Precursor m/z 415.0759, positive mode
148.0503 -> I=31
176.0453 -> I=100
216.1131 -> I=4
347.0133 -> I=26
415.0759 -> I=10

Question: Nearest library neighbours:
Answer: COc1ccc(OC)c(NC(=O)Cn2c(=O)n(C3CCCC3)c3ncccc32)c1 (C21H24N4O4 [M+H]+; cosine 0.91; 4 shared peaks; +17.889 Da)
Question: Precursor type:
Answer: [M+H]+
Question: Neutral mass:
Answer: 414.0691
Question: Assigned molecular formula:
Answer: C19H19BrN4O2
Question: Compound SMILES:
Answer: O=C(Cn1c(=O)n(C2CCCC2)c2ncccc21)Nc1ccc(Br)cc1
Question: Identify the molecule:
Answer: N-(4-BROMOPHENYL)-2-{3-CYCLOPENTYL-2-OXO-1H,2H,3H-IMIDAZO[4,5-B]PYRIDIN-1-YL}ACETAMIDE
Question: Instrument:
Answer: Orbitrap ID-X
Question: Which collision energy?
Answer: NCE 30
